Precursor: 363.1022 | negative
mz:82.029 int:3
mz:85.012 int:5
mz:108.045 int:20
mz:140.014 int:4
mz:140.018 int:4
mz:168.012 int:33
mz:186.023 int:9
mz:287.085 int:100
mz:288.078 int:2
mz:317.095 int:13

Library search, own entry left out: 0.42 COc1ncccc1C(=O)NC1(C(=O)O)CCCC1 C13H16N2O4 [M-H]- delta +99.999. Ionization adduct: [M+HCOO]-. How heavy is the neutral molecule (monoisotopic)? 318.1038. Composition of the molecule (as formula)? C16H18N2O3S. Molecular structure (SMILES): Cc1sc(=O)n(CC(=O)N2CC(CO)c3ccccc32)c1C. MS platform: Bruker timsTOF Pro 2. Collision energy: stepped 20/40/60 eV. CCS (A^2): 196.9.
